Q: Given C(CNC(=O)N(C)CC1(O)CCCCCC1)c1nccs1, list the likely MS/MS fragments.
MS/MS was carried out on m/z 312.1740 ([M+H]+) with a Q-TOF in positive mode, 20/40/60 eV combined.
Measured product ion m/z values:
S (> 30 %): 112.022 [C5H6NS+],140.144 [C9H18N+],155.028 [C6H7N2OS+],294.164 [C15H24N3OS+] | M (5–30 %): 79.055 [C6H7+],109.102 [C8H13+],158.154 [C9H20NO+],312.174 [C15H26N3O2S+]
